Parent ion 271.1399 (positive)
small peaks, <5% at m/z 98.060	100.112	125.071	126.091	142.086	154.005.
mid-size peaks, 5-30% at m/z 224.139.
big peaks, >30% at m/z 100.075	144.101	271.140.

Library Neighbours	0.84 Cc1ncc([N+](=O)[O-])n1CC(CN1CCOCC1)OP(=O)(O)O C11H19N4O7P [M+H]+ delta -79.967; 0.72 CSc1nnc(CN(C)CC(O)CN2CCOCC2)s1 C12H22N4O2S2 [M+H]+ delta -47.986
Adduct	[M+H]+
Candidate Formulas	C9H20F2N4OS (+0.1 ppm), C11H18N4O4 (-0.7 ppm), C8H19FN4O5 (-4.9 ppm); 7 CHNOPSFCl formulas within 5 ppm
Formula	C11H18N4O4
Class	Organoheterocyclic compounds > Azoles > Imidazoles
Smiles	Cc1ncc([N+](=O)[O-])n1CC(O)CN1CCOCC1
Name	Morinidazole (R enantiomer)
Instrument	Orbitrap ID-X
Collision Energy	20% (normalized)
